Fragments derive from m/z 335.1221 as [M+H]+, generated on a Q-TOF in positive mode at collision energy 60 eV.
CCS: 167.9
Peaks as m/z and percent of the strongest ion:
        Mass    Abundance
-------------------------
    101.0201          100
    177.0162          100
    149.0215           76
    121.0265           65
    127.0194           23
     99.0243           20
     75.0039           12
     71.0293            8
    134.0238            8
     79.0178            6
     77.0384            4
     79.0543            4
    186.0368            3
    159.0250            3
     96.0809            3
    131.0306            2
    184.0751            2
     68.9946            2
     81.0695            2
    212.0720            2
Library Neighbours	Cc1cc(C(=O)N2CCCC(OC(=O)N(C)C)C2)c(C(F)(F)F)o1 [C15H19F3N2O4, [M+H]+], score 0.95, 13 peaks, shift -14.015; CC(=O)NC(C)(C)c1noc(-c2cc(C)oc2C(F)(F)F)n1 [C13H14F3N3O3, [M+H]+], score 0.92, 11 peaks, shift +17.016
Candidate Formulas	C14H17F3N2O4 (+2.3 ppm), C11H19ClN6O4 (-2.4 ppm), C18H20FO3P (+4.2 ppm), C14H20F2N2O3S (-4.3 ppm), C12H25ClF2N2S2 (+9.7 ppm); 76 CHNOPSFCl formulas within 10 ppm
Formula	C14H17F3N2O4
Precursor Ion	C14H18F3N2O4+
Fragments	177.0162 C7H4F3O2+; 149.0215 C6H4F3O+; 134.0238 C7H4NO2+; 121.0265 C5H4F3+; 101.0201 C5H3F2+; 79.0543 C6H7+; 79.0178 C5H3O+
Smiles	Cc1cc(C(=O)N2CCCC(O)(CC(N)=O)C2)c(C(F)(F)F)o1
